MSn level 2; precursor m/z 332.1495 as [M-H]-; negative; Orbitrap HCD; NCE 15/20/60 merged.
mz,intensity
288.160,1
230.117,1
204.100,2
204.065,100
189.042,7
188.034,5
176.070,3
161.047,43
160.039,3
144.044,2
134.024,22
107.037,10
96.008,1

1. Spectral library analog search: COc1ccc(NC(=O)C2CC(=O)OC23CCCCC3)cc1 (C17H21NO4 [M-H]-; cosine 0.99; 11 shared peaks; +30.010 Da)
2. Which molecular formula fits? C18H23NO5
3. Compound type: Anilides
4. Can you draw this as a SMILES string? COc1ccc(NC(=O)C2CC(=O)OC23CCOC(C)(C)C3)cc1
